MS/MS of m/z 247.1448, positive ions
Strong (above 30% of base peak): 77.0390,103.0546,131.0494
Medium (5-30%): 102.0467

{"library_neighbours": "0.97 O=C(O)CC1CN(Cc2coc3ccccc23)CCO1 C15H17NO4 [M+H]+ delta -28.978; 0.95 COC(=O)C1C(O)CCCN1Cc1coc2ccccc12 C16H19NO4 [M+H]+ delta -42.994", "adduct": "[M+H]+", "candidate_formulas": "C11H19FN2O3 (-1.8 ppm), C14H18N2O2 (+2.8 ppm), C9H19ClN6 (+6.3 ppm), C9H18F4N2O (+8.1 ppm), C7H15FN8O (+9.1 ppm); 8 CHNOPSFCl formulas within 10 ppm", "formula": "C14H18N2O2", "fragments": "131.0494 C9H7O+; 103.0546 C8H7+; 102.0467 C8H6+; 77.0390 C6H5+", "smiles": "CNC(=O)CC(C)NCc1coc2ccccc12", "instrument": "Bruker timsTOF Pro 2", "collision_energy": "60 eV"}
